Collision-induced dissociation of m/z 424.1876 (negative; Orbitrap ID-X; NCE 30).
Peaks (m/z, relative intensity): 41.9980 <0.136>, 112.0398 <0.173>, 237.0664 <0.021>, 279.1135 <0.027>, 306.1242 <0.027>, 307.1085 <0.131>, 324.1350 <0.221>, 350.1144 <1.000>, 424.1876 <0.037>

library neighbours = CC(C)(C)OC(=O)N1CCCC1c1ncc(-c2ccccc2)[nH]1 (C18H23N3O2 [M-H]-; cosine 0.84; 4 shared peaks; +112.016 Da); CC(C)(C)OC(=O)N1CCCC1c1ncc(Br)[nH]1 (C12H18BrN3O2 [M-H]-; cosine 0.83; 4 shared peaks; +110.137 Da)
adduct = [M-H]-
formula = C23H27N3O5
diagnostic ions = 41.9980 = cyanate
smiles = CC(C)(C)OC(=O)NCCCC#Cc1cccc2c1CN(C1CCC(=O)NC1=O)C2=O
